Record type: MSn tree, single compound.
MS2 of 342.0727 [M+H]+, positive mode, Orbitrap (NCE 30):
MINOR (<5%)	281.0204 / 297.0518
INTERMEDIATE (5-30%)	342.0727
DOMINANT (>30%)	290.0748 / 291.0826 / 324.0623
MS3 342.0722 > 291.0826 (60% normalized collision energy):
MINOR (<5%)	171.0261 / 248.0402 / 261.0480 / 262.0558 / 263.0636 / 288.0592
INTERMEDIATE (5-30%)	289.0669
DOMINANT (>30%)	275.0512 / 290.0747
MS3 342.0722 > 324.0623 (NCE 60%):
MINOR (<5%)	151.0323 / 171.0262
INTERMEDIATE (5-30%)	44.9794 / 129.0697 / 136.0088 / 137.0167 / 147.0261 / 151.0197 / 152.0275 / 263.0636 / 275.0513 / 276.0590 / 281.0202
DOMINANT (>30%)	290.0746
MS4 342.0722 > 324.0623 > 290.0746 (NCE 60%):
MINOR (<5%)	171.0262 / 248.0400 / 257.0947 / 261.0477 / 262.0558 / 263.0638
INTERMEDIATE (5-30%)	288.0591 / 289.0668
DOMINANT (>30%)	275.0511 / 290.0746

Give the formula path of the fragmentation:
C17H16N3OS2+ -(H2O)-> C17H14N3S2+ -(H2S)-> C17H12N3S+
Question: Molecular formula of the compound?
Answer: C17H15N3OS2
Question: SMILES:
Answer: CC(O)(CNc1nc2cnccc2s1)c1cc2ccccc2s1
